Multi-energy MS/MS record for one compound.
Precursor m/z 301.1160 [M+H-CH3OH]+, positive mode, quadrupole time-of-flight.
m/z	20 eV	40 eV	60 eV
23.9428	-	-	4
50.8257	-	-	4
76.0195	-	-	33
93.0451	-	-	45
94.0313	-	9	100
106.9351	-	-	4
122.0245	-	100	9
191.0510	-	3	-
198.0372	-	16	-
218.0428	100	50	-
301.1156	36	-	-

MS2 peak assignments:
218.0428 C9H7F3NO2+; 198.0372 C9H6F2NO2+; 122.0245 C6H4NO2+; 93.0451 C5H5N2+
Molecular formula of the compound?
C15H19F3N2O3
Identify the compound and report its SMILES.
COC1(CNC(=O)c2cccnc2OC(C)C(F)(F)F)CCC1
